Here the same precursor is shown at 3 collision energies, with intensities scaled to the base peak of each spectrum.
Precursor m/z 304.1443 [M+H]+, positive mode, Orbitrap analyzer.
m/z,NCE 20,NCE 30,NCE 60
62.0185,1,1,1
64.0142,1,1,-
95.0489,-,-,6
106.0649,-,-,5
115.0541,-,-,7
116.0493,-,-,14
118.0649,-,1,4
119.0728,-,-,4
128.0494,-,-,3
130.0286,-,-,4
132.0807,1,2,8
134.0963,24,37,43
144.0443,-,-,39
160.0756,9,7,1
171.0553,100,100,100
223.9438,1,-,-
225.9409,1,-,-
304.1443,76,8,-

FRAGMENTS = 171.0553 C10H7N2O+; 144.0443 C9H6NO+; 134.0963 C9H12N+; 116.0493 C8H6N+
FORMULA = C19H17N3O
NAME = 3-methyl-1-(3-phenyl-1H-pyrazole-4-carbonyl)-2,3-dihydro-1H-indole
SMILES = CC1CN(C(=O)c2cn[nH]c2-c2ccccc2)c2ccccc21
